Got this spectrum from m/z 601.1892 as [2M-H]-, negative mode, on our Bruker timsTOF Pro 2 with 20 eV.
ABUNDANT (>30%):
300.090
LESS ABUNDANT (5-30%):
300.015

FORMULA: C13H19NO5S
